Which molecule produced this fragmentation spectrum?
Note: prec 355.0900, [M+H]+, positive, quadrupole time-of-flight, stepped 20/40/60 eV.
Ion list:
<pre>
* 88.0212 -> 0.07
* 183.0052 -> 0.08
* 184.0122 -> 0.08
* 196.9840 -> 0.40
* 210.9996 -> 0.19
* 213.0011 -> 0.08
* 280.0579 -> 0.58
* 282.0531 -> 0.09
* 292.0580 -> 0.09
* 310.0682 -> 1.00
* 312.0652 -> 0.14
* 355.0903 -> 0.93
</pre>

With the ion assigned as [M+H]+, the free molecule has mass 355.0900 - 1.0073 = 354.0827.
Candidate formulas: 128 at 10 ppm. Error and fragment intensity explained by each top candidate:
C12H18ClF2N4O2P +0.9 ppm, 93%
C14H18N4O3S2 +2.0 ppm, 97%
C9H13F3N8O2S -2.0 ppm, 100%
C19H15FN2O2S -3.1 ppm, 100%
C13H14F4N2O5 -3.3 ppm, 97%
Fragment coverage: C14H18N4O3S2 equals C9H13F3N8O2S. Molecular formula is C14H18N4O3S2 (+2.0 ppm, RDBE 8).
Diagnostic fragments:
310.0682 C13H16N3O2S2+, loss of formamide (or NH3 + CO) (CH3NO)
292.0580 C13H14N3OS2+, loss of CH5NO2
280.0579 C12H14N3OS2+, loss of C2H5NO2
210.9996 C8H7N2OS2+, loss of C6H12N2O2
196.9840 C7H5N2OS2+, loss of C7H14N2O2
Q: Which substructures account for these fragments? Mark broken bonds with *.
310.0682 *C1(NC(=O)c2cc3sc(N(C)C)nc3s2)CCOCC1
210.9996 *C(=O)c1cc2sc(N(C)C)nc2s1
Spectrum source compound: CN(C)c1nc2sc(C(=O)NC3(C(N)=O)CCOCC3)cc2s1, C14H18N4O3S2.
